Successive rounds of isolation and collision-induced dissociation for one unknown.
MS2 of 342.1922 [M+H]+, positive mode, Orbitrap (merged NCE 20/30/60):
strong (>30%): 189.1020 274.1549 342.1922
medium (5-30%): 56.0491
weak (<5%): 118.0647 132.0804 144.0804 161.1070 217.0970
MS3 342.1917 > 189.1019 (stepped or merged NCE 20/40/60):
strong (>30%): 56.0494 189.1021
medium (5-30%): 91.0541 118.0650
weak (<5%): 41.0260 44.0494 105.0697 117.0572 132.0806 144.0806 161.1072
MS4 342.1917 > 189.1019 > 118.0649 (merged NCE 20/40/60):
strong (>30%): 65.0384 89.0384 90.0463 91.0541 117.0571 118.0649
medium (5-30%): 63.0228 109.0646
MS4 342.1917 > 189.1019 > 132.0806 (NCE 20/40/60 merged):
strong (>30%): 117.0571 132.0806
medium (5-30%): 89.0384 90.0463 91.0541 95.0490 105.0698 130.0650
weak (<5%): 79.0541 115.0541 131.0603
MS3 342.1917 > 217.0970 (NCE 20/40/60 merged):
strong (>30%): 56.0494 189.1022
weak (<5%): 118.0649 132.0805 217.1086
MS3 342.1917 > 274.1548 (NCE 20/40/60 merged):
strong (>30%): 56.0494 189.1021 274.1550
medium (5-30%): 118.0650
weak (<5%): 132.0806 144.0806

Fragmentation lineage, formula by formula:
C18H24N5O2+ -(C7H11N3O)-> C11H13N2O+ -(C3H5NO)-> C8H8N+
C18H24N5O2+ -(C7H11N3O)-> C11H13N2O+ -(C2H3NO)-> C9H10N+
C18H24N5O2+ -(C6H11N3)-> C12H13N2O2+
C18H24N5O2+ -(C3H4N2)-> C15H20N3O2+
formula	C18H23N5O2
smiles	C(CCn1ccnc1)NC(=O)CN1CCN(c2ccc(C)cc2)C1=O
